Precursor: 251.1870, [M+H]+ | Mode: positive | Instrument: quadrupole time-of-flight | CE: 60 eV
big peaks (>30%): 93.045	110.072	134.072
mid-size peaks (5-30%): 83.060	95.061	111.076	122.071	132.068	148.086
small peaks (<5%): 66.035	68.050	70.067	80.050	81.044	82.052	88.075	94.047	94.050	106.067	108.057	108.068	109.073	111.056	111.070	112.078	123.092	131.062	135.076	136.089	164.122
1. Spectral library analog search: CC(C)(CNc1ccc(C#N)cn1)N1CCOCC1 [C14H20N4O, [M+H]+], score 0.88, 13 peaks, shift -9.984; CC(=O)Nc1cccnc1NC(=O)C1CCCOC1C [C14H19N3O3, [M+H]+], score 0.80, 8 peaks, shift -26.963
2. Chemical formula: C13H22N4O
3. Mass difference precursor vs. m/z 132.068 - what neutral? C5H15N2O
4. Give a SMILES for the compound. Cc1cnc(NCC(C)(C)N2CCOCC2)nc1
